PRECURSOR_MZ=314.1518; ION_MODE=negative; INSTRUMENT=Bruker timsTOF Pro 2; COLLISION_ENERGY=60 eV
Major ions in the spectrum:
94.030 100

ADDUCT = [M-H]-
FORMULA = C17H21N3O3
FRAGMENTS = 94.030 C5H4NO-
SMILES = COC1CC(COc2cccnc2)N(C(=O)c2cc[nH]c2C)C1
